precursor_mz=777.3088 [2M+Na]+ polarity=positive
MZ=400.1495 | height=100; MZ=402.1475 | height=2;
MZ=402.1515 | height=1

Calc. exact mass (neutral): 377.1600. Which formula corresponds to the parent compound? C19H19N7O2. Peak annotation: 400.1495 C19H19N7NaO2+. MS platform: Bruker timsTOF Pro 2. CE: 20 eV. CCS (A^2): 277.4.
